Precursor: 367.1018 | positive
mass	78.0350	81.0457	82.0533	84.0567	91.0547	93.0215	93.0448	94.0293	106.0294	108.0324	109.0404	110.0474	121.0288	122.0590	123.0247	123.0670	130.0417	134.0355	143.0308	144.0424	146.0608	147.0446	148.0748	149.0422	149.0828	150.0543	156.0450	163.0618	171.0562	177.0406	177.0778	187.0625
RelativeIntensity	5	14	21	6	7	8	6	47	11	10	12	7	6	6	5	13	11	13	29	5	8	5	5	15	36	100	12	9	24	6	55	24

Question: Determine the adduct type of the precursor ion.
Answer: [M+H]+
Question: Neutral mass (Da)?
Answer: 366.0940
Question: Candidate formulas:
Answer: C8H24Cl2N8S2 (+0.8 ppm), C11H16F6N4OS (-1.0 ppm), C16H13F3N4O3 (+1.5 ppm), C13H20ClFN4O3S (+4.5 ppm), C9H18F3N4O6P (+8.0 ppm); 140 CHNOPSFCl formulas within 10 ppm
Question: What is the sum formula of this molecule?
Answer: C16H13F3N4O3
Question: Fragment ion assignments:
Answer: 177.0406 C7H5N4O2+; 163.0618 C7H7N4O+; 148.0748 C9H10NO+; 147.0446 C9H7O2+; 143.0308 C7H5F2O+; 123.0670 C5H7N4+; 91.0547 C7H7+
Question: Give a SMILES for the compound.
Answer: c1cccc(OC(C)C(=O)Nc2nnc(-c3ccoc3)[nH]2)c1C(F)(F)F
Question: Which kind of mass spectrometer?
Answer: Bruker timsTOF Pro 2
Question: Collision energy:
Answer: 60 eV
Question: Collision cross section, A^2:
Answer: 181.3
